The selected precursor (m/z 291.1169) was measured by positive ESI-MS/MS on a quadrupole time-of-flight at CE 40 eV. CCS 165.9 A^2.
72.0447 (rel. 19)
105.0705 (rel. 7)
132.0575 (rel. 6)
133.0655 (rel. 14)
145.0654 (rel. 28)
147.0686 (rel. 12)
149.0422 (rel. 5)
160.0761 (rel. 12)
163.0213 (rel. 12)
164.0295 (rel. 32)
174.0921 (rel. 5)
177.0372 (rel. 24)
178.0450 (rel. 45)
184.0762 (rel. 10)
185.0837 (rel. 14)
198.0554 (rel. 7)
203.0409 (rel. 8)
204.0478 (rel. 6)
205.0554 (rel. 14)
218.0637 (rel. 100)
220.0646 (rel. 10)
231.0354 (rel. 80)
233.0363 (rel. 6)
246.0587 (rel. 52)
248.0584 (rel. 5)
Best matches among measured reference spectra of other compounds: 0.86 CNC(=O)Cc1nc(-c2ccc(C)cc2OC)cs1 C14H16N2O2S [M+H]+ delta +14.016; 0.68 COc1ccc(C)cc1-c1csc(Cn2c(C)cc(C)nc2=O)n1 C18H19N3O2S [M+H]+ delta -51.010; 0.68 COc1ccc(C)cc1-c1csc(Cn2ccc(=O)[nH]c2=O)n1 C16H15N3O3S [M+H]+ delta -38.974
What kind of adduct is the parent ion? [M+H]+
Chemical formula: C15H18N2O2S
What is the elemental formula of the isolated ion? C15H19N2O2S+
Fragment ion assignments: 246.0587 C13H12NO2S+; 231.0354 C12H9NO2S+; 218.0637 C12H12NOS+
Inferred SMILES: COc1ccc(C)cc1-c1csc(CC(=O)N(C)C)n1
